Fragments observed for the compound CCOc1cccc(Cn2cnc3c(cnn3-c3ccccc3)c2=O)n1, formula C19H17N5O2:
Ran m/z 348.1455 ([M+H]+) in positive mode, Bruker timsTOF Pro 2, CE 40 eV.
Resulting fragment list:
Intense, above 30% of base peak: 80.050 [C5H6N+] / 108.045 [C6H6NO+]
Moderate, 5-30%: 81.034 / 136.076 [C8H10NO+] / 184.076 / 186.067 / 302.104 [C17H12N5O+] / 320.115 [C17H14N5O2+]
Faint, below 5%: 77.039 [C6H5+] / 91.055 / 93.070 / 135.055 / 275.093
Collision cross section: 185.3
